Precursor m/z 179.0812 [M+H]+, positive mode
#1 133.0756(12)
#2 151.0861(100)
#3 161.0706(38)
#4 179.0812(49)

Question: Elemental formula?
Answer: C9H10N2O2
Question: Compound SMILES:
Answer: O=C(O)c1ccc2c(n1)CCCN2
Question: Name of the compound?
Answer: 5,6,7,8-tetrahydro-1,5-naphthyridine-2-carboxylic acid
Question: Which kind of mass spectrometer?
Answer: Orbitrap ID-X
Question: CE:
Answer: NCE 30
